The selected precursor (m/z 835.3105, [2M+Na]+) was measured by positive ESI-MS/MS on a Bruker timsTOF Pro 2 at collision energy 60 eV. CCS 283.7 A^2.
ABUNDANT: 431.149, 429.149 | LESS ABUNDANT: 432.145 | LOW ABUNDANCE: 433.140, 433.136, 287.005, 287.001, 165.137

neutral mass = 406.1594
formula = C20H27ClN4OS
fragments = 429.149 C20H27ClN4NaOS+, 165.137 C8H18N2Na+
smiles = CCN(CC)C1CCN(C(=O)NCCc2csc(-c3ccc(Cl)cc3)n2)C1
